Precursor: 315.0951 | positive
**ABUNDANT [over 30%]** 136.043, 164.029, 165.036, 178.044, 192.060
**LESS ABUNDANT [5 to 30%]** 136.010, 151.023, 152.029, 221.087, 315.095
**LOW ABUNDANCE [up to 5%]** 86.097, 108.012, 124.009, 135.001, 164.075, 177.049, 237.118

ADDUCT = [M+H]+
NEUTRAL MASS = 314.0871
FORMULA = C12H18N4O2S2
SMILES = n1cnc(NCCCN(CC)S(C)(=O)=O)c2ccsc12
INSTRUMENT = Bruker timsTOF Pro 2
COLLISION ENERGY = 40 eV
CCS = 165.8
